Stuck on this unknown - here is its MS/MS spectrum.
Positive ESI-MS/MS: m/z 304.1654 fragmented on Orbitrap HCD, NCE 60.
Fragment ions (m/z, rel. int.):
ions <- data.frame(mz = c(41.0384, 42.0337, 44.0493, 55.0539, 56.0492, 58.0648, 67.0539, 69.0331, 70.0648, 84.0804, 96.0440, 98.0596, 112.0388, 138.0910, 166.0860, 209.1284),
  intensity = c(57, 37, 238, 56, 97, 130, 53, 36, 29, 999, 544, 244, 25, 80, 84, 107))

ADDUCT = [M+H]+
NEUTRAL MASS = 303.1583
FORMULA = C16H21N3O3
SMILES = CN1CC(C(=O)N2CCC(Oc3ccccn3)CC2)CC1=O
